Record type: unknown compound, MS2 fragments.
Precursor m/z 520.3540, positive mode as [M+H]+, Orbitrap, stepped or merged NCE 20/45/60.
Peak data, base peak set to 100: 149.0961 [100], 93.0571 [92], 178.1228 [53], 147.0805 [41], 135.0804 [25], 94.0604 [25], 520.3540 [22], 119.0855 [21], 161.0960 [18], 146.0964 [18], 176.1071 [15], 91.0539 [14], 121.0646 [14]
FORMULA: C32H45N3O3
SMILES: c1(Cc2cc(CCNC)ccc2OC)cc(CCNC)cc(Cc2cc(CCNC)ccc2OC)c1OC
